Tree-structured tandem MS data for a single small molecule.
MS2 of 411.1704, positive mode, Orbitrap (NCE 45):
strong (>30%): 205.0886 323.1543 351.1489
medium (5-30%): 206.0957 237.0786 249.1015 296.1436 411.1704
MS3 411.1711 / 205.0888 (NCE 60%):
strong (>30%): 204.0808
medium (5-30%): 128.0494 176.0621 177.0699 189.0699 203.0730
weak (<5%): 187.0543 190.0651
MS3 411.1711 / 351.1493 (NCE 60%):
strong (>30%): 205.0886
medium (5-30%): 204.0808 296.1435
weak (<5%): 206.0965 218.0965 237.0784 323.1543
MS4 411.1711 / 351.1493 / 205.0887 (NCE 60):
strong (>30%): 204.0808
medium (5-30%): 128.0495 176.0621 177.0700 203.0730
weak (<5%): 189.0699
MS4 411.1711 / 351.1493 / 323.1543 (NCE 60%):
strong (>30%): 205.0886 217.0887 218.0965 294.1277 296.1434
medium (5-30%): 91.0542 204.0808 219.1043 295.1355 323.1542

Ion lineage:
C26H23N2O3+, minus C11H12NO3 gives C15H11N+
C26H23N2O3+, minus C2H4O2 gives C24H19N2O+, minus C9H8NO gives C15H11N+
C26H23N2O3+, minus C2H4O2 gives C24H19N2O+, minus CO gives C23H19N2+
What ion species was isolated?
[M+H]+
Elemental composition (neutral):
C26H22N2O3
What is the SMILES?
COC(=O)C(Cc1ccccc1)NC(=O)c1cc(-c2ccccc2)nc2ccccc12
